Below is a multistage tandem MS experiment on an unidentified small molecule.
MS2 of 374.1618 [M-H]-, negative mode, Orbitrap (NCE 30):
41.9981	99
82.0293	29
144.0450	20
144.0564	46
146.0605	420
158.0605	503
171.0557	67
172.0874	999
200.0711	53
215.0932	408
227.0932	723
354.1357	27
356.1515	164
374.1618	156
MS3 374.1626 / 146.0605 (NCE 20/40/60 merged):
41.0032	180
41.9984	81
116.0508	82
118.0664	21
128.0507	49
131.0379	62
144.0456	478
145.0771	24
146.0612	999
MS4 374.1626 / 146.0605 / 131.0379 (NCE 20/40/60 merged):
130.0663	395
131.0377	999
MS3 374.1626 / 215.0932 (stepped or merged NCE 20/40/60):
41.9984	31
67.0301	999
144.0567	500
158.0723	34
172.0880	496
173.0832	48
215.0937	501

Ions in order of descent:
C21H20N5O2-, minus C12H12N4O gives C9H8NO-, minus CH3 gives C8H5NO-
C21H20N5O2-, minus C10H9NO gives C11H11N4O-
1. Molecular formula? C21H21N5O2
2. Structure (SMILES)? O=C(CCC1Cc2ccccc2NC1=O)NCc1ccc(-n2ccnc2)nc1
